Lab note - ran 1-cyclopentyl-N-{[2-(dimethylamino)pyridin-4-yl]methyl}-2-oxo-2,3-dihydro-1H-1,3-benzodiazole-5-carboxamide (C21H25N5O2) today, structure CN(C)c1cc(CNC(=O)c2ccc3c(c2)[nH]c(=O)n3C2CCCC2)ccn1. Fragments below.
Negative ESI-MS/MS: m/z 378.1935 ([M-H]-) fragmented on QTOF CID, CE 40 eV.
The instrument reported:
<peak_mz>378.195 350.199 310.132 309.124 294.100 201.103 133.041 132.033</peak_mz>
<h>38 9 100 13 9 2 17 4</h>
CCS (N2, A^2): 206.3
